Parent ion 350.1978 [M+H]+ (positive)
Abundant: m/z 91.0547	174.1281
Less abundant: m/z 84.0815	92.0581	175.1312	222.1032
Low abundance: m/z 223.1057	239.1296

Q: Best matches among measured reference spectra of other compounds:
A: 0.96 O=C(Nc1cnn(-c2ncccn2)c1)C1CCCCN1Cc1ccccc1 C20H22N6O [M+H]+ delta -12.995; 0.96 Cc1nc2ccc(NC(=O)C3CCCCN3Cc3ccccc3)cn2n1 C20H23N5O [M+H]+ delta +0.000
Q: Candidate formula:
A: C20H23N5O
Q: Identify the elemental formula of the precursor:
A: C20H24N5O+
Q: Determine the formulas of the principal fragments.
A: 174.1281 C12H16N+; 91.0547 C7H7+; 84.0815 C5H10N+
Q: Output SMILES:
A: c1ccccc1CN1CCCCC1C(=O)NCc1nc2cccnc2[nH]1
Q: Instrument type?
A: Bruker timsTOF Pro 2
Q: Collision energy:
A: 40 eV
Q: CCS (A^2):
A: 181.8
